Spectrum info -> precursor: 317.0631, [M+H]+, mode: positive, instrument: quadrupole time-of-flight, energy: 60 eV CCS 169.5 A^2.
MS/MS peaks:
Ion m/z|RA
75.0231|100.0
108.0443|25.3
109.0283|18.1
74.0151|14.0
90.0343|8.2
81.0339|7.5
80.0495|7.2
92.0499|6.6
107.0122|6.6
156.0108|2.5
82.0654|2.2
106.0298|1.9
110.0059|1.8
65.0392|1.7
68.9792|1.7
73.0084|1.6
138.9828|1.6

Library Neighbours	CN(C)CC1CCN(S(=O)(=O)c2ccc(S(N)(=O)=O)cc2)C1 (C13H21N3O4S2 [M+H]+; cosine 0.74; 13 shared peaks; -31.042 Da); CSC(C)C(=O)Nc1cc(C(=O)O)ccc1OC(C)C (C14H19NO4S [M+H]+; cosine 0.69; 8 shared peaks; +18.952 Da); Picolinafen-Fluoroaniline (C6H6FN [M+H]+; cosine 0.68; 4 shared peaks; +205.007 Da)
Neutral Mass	316.0551
Formula	C12H16N2O4S2
Precursor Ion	C12H17N2O4S2+
Smiles	C1CN(S(=O)(=O)c2cccc(S(N)(=O)=O)c2)CC=C1C
